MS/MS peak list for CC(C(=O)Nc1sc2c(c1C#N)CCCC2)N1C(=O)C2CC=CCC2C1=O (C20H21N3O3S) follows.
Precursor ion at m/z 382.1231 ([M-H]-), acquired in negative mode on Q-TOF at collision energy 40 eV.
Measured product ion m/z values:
96.009 <6.9> "C4H2NO2-"; 150.038 <86.3> "C8H8NS-"; 150.056 <100.0> "C8H8NO2-"; 176.042 <4.1> "C9H8N2S-"; 177.049 <23.1> "C9H9N2S-"; 231.060 <21.8> "C12H11N2OS-"; 248.087 <4.0> "C12H14N3OS-"; 382.125 <35.3> "C20H20N3O3S-"
CCS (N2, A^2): 192.9
